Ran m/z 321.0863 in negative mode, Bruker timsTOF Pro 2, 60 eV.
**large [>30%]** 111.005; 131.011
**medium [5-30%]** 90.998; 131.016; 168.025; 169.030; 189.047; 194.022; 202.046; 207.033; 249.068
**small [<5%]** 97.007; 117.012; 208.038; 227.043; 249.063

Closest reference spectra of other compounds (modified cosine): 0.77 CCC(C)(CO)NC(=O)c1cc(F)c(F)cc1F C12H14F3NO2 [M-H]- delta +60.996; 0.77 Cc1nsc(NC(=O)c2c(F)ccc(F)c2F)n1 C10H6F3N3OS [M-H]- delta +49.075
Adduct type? [M-H]-
Based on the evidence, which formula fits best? C16H13F3N2O2
Structural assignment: CC(C)c1nc(C=Cc2cc(F)c(F)c(F)c2)ncc1C(=O)O
What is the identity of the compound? 4-(propan-2-yl)-2-[2-(3,4,5-trifluorophenyl)ethenyl]pyrimidine-5-carboxylic acid
